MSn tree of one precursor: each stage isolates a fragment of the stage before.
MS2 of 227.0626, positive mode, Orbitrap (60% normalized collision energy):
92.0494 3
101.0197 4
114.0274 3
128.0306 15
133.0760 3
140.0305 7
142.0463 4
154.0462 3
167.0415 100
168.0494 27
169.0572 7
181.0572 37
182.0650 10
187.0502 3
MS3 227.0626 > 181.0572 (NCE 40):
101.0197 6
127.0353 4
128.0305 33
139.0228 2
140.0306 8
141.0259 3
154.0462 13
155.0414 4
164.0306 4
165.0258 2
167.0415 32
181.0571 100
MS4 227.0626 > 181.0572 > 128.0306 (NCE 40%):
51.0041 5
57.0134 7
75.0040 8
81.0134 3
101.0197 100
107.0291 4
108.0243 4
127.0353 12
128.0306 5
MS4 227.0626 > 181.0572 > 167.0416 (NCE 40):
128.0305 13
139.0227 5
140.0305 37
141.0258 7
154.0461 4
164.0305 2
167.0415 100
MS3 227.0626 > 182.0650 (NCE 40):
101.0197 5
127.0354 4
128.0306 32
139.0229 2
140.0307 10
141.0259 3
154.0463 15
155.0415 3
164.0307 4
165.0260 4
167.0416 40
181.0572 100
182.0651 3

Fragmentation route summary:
C10H9F2N2O2+ -(CH2O2)-> C9H7F2N2+ -(C3H3N)-> C6H4F2N+
C10H9F2N2O2+ -(CH2O2)-> C9H7F2N2+ -(CH2)-> C8H5F2N2+
C10H9F2N2O2+ -(CHO2)-> C9H8F2N2+
1. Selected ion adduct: [M+H]+
2. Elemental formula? C10H8F2N2O2
3. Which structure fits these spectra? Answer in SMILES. Cc1nc2cc(F)c(F)cc2n1CC(=O)O
